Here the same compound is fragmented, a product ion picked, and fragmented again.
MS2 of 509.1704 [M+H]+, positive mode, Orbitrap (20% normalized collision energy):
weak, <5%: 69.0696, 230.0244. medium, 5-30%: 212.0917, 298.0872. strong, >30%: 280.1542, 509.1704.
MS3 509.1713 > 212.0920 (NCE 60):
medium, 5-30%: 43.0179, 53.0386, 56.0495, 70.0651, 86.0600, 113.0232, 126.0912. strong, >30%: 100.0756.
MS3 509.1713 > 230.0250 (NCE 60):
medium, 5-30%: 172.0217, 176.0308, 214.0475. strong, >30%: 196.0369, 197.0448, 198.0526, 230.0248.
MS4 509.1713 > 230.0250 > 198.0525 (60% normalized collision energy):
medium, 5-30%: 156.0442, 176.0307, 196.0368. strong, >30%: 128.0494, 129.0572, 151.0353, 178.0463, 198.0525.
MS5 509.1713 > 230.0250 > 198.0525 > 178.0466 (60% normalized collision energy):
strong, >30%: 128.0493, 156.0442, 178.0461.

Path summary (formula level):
C25H28F3N2O4S+ -(C15H14F3NS)-> C10H14NO4+
Which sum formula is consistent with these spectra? C25H27F3N2O4S. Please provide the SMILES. c1c(C(F)(F)F)ccc2c(SCCCCCOc3coc(CN4CCOCC4)cc3=O)ccnc12.
